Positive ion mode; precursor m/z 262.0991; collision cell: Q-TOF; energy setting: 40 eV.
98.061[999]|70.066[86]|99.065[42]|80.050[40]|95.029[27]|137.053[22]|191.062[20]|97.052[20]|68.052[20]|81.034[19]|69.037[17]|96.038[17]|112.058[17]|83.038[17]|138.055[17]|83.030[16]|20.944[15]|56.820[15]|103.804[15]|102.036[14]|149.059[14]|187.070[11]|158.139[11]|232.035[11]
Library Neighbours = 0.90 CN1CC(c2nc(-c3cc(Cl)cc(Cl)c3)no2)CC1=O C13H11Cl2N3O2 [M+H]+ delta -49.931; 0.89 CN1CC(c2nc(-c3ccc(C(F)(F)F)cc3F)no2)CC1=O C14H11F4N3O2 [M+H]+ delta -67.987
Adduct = [M+H]+
Formula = C13H12FN3O2
Fragments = 98.061 C5H8NO+; 70.066 C4H8N+
Smiles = C1C(=O)N(C)CC1c1nc(-c2cccc(F)c2)no1
Name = 4-[3-(3-fluorophenyl)-1,2,4-oxadiazol-5-yl]-1-methylpyrrolidin-2-one
